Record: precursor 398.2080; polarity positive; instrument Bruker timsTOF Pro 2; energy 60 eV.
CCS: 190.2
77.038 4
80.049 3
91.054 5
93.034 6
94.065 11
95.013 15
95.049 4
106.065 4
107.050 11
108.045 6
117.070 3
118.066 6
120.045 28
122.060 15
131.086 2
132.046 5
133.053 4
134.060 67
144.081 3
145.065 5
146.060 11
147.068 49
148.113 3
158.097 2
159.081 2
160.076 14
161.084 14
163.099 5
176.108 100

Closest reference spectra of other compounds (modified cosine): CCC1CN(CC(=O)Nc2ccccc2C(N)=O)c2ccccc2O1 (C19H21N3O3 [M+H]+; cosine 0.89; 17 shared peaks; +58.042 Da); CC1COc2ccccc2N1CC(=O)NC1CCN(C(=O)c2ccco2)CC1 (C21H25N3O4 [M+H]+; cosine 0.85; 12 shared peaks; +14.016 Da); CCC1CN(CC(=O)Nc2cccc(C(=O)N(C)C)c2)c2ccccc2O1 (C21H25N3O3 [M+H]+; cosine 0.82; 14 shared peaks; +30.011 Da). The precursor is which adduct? [M+H]+. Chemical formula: C22H27N3O4. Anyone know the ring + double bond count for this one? 11. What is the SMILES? CCC1CN(CC(=O)NC2CCN(C(=O)c3ccco3)CC2)c2ccccc2O1.
